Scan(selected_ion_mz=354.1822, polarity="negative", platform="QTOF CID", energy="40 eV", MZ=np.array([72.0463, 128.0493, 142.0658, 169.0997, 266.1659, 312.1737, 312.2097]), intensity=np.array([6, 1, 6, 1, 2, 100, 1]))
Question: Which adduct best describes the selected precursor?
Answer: [M-H]-
Question: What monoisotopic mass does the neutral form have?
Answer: 355.1896
Question: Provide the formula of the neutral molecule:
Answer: C20H25N3O3
Question: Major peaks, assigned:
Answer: 312.1737 C18H22N3O2-; 142.0658 C10H8N-; 72.0463 C3H6NO-
Question: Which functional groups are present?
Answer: carboxylic acid; amide; tertiary amine; benzene ring; pyridine
Question: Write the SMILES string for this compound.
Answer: c1cc(CN2CCCC(N(CC(=O)O)C(C)=O)CC2)c2ncccc2c1
